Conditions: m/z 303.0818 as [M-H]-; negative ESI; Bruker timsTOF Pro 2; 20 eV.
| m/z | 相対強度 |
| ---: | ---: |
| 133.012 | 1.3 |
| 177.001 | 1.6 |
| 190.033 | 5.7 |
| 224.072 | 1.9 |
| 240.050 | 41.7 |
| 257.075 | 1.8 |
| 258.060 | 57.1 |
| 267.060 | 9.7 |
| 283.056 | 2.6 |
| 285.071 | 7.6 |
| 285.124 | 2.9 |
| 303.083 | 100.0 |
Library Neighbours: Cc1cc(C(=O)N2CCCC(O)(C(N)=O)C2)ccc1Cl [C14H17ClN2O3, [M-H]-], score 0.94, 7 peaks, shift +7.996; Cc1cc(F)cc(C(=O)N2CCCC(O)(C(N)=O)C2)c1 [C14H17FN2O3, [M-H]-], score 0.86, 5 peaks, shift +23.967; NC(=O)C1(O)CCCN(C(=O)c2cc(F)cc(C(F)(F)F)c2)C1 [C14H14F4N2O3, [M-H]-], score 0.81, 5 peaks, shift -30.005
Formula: C15H16N2O3S
Fragments: 267.060 C15H11N2OS-; 258.060 C14H12NO2S-; 240.050 C14H10NOS-
Smiles: NC(=O)C1(O)CCCN(C(=O)c2cccc3ccsc23)C1
